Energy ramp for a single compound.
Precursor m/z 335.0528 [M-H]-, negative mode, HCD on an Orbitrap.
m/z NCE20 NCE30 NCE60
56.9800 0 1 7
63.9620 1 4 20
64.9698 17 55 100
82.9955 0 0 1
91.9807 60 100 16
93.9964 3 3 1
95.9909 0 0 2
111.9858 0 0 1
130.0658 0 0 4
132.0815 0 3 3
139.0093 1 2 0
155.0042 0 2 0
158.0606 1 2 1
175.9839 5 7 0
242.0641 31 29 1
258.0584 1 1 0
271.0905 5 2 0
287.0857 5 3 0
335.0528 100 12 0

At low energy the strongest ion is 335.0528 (C15H15N2O3S2-), but at high energy 64.9698 (HO2S-) outgrows it.
What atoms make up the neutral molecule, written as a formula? C15H16N2O3S2
Output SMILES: CNS(=O)(=O)c1csc(C(=O)N2CCc3cccc(C)c32)c1
